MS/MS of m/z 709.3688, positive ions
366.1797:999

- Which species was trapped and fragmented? [2M+Na]+
- Which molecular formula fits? C19H25N3O3
- RDBE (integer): 9
- Instrument: Bruker timsTOF Pro 2
- Collision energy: 40 eV
- CCS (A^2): 273.2
